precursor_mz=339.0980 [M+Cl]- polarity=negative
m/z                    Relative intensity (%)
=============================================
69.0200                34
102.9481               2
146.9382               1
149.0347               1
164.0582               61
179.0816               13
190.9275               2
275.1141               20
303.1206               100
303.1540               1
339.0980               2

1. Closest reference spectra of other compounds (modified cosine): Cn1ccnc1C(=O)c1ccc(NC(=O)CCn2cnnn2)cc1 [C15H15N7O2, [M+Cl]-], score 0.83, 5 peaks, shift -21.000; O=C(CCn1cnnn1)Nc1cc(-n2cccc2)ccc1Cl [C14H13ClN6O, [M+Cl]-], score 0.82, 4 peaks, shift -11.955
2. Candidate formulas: C13H16N6O3 (+0.7 ppm), C13H24N2O2S2 (+2.2 ppm), C10H17FN6O4 (-3.1 ppm); 20 CHNOPSFCl formulas within 5 ppm
3. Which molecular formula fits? C13H16N6O3
4. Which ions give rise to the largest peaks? 303.1206 C13H15N6O3-; 69.0200 CHN4-
5. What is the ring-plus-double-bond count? 9
6. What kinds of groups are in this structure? amide, methoxy, benzene ring
7. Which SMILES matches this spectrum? COc1ccc(NC(C)=O)cc1NC(=O)CCn1cnnn1
8. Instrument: Orbitrap ID-X
9. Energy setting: NCE 15/20/60 merged
